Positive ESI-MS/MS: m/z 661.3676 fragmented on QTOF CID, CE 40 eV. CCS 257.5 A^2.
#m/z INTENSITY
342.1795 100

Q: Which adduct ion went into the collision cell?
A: [2M+Na]+
Q: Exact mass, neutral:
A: 319.1896
Q: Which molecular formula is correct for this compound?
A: C17H25N3O3
Q: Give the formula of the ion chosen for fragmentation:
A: C34H50N6NaO6+
